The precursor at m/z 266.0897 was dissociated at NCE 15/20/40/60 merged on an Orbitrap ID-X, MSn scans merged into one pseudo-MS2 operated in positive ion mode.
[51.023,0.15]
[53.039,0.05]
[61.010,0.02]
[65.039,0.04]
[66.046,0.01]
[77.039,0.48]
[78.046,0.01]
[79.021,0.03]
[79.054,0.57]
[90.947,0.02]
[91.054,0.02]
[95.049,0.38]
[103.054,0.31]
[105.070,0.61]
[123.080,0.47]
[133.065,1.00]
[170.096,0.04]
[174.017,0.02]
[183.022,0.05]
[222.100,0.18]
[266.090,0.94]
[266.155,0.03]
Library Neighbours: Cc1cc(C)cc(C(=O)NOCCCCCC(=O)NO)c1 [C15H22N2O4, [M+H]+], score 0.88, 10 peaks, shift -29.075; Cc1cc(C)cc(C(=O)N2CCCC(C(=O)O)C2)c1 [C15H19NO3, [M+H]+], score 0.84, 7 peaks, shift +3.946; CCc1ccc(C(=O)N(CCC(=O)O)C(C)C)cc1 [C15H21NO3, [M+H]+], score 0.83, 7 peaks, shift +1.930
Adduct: [M+Na]+
Formula: C13H13N3O2
Fragments: 222.100 C12H13N3Na+, 79.054 C6H7+, 77.039 C6H5+
Neutral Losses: CO2 (carbon dioxide) to 222.100
Diagnostic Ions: 77.039 = phenyl
Smiles: Cc1ccc(-n2nnc(C(=O)O)c2C2CC2)cc1
Name: 5-cyclopropyl-1-(4-methylphenyl)-1H-1,2,3-triazole-4-carboxylic acid
